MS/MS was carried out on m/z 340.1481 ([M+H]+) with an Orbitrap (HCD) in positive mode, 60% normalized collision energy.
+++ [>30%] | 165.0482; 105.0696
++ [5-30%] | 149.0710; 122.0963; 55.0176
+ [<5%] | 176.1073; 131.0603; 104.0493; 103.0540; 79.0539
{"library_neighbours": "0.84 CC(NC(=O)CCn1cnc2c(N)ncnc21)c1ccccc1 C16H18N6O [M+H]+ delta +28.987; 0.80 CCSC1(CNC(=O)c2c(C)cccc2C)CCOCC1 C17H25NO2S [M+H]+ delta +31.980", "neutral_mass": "339.1405", "formula": "C19H21N3OS", "fragments": "165.0482 C8H9N2S+, 122.0963 C8H12N+, 105.0696 C8H9+", "smiles": "c1cccc(CCNC(=O)CCSc2nc(C)cc(C)c2C#N)c1"}
